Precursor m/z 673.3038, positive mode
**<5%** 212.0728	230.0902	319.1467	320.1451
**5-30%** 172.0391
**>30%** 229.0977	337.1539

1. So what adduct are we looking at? [2M+H]+
2. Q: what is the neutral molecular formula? C20H20N2O3
3. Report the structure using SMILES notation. Cc1cccc(OC(C)CNC(=O)c2cc3ccccc3c(=O)[nH]2)c1
4. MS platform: Bruker timsTOF Pro 2
5. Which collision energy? 40 eV
6. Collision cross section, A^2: 263.0
